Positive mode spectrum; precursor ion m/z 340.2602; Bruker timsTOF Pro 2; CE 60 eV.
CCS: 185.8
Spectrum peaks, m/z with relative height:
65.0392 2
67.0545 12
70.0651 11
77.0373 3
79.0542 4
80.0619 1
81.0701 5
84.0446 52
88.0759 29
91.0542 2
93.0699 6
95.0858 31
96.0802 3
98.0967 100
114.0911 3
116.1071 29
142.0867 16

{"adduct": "[M+H]+", "formula": "C18H33N3O3", "fragments": "98.0967 C6H12N+, 95.0858 C7H11+, 84.0446 C4H6NO+", "groups": "tertiary amine; urea; morpholine", "name": "(2R,6S)-2,6-dimethyl-N-{[1-(morpholin-4-yl)cyclohexyl]methyl}morpholine-4-carboxamide", "smiles": "C1C(C)OC(C)CN1C(=O)NCC1(N2CCOCC2)CCCCC1"}
